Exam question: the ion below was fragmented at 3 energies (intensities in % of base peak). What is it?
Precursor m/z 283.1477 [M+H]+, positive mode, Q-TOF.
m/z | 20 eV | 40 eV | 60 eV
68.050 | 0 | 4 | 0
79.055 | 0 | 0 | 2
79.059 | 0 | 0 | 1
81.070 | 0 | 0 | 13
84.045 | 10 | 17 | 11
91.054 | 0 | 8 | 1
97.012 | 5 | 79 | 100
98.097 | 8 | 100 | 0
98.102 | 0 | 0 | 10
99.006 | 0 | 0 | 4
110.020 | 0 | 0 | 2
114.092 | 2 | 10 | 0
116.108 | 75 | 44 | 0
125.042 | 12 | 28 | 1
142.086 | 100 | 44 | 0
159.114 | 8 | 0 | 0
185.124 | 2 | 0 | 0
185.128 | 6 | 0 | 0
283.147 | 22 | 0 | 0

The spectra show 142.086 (C7H12NO2+) as the strongest signal at low energy, with 97.012 (C5H5S+) taking its place at high energy.
formula: C14H22N2O2S
smiles: CC(Cc1ccsc1)NC(=O)N1CC(C)OC(C)C1
